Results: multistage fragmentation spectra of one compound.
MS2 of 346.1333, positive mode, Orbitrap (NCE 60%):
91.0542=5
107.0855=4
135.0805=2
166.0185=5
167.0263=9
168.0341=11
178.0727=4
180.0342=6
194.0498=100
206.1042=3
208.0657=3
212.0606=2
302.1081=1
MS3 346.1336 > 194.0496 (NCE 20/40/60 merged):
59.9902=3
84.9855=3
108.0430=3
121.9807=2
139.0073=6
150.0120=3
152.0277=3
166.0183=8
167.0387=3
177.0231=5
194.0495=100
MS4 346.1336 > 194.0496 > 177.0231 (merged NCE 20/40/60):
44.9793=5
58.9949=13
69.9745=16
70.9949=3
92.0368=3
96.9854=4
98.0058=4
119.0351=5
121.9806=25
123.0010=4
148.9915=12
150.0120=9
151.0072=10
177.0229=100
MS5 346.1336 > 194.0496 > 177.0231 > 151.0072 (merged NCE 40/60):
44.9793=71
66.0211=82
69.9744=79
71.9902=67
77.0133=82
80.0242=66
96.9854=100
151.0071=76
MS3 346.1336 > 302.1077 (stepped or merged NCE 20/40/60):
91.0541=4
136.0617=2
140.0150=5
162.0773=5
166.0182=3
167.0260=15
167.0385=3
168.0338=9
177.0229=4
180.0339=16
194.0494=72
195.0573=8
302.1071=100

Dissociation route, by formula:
C16H20N5O2S+ -(C9H12O2)-> C7H8N5S+ -(H3N)-> C7H5N4S+ -(C2H2)-> C5H3N4S+
C16H20N5O2S+ -(C2H4O)-> C14H16N5OS+
Adduct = [M+H]+
Formula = C16H19N5O2S
Smiles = Cc1ccc(OCCn2c(SCCO)nc3c(N)ncnc32)cc1
